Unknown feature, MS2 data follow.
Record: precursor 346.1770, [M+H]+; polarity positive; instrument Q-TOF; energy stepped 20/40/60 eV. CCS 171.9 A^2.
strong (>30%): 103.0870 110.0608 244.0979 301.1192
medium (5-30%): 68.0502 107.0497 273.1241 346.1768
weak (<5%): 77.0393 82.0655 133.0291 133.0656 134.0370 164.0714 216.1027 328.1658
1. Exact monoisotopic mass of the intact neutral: 345.1689
2. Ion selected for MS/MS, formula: C18H24N3O4+
3. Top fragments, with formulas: 301.1192 C16H17N2O4+; 273.1241 C15H17N2O3+; 244.0979 C14H14NO3+; 216.1027 C13H14NO2+; 110.0608 C6H8NO+; 107.0497 C7H7O+; 103.0870 C4H11N2O+; 68.0502 C4H6N+
4. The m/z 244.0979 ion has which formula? C14H14NO3+
5. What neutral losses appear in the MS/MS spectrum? C2H7N (dimethylamine or ethylamine) to 301.1192
6. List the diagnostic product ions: 107.0497 = hydroxybenzyl
7. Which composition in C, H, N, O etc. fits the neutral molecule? C18H23N3O4
8. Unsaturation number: 9
9. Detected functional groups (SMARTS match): amide; benzene ring
10. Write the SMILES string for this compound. CCNC(=O)CNC(=O)Cc1ccc(OCc2c(C)noc2C)cc1
